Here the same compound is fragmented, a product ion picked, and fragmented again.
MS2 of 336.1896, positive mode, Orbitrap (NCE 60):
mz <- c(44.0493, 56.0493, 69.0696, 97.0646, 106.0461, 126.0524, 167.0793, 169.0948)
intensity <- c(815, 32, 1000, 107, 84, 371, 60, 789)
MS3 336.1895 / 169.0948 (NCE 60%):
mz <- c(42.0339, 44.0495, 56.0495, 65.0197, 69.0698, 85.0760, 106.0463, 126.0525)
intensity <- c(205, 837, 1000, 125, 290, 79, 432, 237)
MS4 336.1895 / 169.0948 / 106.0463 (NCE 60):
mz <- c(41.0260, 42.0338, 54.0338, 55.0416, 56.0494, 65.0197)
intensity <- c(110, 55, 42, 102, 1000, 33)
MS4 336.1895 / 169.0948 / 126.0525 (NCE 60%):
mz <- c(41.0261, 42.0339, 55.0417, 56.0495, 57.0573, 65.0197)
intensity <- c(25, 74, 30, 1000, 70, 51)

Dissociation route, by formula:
C15H25F3N3O2+, minus C9H13NO2 gives C6H12F3N2+, minus C2H6FN gives C4H6F2N+
C15H25F3N3O2+, minus C9H13NO2 gives C6H12F3N2+, minus C2H5N gives C4H7F3N+
1. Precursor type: [M+H]+
2. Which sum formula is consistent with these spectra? C15H24F3N3O2
3. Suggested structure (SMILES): CC(NC(=O)C1CCCC1)C(=O)N1CCN(CC(F)(F)F)CC1
4. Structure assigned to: N-{1-oxo-1-[4-(2,2,2-trifluoroethyl)piperazin-1-yl]propan-2-yl}cyclopentanecarboxamide
